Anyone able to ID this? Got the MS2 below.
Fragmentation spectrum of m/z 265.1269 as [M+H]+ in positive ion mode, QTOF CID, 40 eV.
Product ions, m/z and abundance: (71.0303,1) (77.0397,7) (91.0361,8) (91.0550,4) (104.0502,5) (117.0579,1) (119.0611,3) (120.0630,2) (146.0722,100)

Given [M+H]+, one obtains M = 265.1269 - 1.0073 = 264.1196 Da.
Candidates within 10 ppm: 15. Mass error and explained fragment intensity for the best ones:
C8H12N10O +0.3 ppm, 93%
C13H14F2N4 +3.7 ppm, 100%
C15H20O2S +4.6 ppm, 87%
C12H16N4O3 -9.9 ppm, 93%
C13H14F2N4 accounts for m/z 91.0361 as C4H5F2+, something the runner-up C8H12N10O cannot do.
The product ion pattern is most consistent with C13H14F2N4 (mass error +3.7 ppm, RDBE 8).
How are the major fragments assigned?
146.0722 C8H8N3+, loss of C5H7F2N
91.0361 C4H5F2+, loss of C9H10N4
77.0397 C6H5+, loss of C7H10F2N4; phenyl
Rough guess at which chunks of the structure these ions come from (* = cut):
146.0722 *c1nncn1-c1ccccc1
91.0361 *CC1CC1(F)F
77.0397 *c1ccccc1
The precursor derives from [(2,2-difluorocyclopropyl)methyl][(4-phenyl-4H-1,2,4-triazol-3-yl)methyl]amine (C13H14F2N4), SMILES FC1(F)CC1CNCc1nncn1-c1ccccc1.
